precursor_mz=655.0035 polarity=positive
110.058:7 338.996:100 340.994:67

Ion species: [2M+Na]+. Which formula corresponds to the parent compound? C11H13BrN2O4. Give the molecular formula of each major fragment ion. 110.058 C4H9NNaO+. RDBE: 6. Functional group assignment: carboxylic acid, amide, methoxy, pyridine, aryl bromide. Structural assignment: COCC(C)(NC(=O)c1ccncc1Br)C(=O)O. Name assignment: 2-[(3-bromopyridin-4-yl)formamido]-3-methoxy-2-methylpropanoic acid. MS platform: Bruker timsTOF Pro 2. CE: 20/40/60 eV combined. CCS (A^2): 224.7.
